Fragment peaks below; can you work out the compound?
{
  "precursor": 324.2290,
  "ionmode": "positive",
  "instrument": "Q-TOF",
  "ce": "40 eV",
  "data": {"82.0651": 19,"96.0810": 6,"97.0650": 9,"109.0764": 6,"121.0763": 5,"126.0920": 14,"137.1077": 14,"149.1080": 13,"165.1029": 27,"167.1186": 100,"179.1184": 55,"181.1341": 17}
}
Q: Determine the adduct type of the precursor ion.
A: [M+H]+
Q: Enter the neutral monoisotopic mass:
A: 323.2209
Q: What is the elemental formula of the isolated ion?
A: C17H30N3O3+
Q: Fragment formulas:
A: 181.1341 C10H17N2O+; 179.1184 C10H15N2O+; 167.1186 C9H15N2O+; 165.1029 C9H13N2O+; 82.0651 C5H8N+
Q: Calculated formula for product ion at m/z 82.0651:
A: C5H8N+
Q: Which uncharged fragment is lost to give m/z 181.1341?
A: C7H13NO2
Q: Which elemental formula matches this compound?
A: C17H29N3O3
Q: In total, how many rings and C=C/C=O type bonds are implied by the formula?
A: 5
Q: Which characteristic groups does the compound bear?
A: methoxy, secondary amine, imidazole
Q: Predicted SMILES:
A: CCn1ccnc1C1OCCC1CNCC1(OC)CCOCC1
